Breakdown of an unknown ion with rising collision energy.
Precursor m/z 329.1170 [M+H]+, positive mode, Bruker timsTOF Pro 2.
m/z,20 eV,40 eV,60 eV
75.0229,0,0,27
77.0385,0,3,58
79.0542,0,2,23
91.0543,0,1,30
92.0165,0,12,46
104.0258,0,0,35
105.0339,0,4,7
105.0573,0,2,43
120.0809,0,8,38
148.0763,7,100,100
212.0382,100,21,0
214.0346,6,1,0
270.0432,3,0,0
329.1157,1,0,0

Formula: C14H20N2O5S
Smiles: CN(C)S(=O)(=O)c1ccc(C(=O)OCC(=O)NC(C)C)cc1
